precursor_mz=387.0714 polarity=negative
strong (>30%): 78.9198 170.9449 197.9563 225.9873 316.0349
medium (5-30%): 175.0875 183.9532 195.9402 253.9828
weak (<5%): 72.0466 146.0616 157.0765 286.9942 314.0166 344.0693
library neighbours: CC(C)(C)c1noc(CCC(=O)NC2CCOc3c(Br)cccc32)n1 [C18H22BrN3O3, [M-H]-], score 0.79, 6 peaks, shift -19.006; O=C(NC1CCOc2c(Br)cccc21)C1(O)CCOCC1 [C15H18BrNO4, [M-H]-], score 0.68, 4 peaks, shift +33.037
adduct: [M-H]-
formula: C19H21BrN2O2
groups: amide, primary amine, benzene ring, aryl bromide
smiles: CC(C(=O)NC1CCOc2ccc(Br)cc21)C(N)c1ccccc1
instrument: Bruker timsTOF Pro 2
collision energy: 40 eV
ccs: 184.4
